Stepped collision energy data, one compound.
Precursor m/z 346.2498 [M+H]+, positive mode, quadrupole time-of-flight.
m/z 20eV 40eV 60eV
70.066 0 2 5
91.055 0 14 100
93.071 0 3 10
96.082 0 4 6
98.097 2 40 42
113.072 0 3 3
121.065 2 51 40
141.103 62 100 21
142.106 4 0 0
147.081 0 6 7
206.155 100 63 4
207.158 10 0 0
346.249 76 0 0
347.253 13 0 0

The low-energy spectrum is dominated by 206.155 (C13H20NO+), the high-energy spectrum by 91.055 (C7H7+).
fragments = 206.155 C13H20NO+; 141.103 C7H13N2O+; 121.065 C8H9O+; 98.097 C6H12N+; 91.055 C7H7+
formula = C20H31N3O2
smiles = COc1ccccc1CC1CCN(C(=O)NC2CCN(C)CC2)CC1
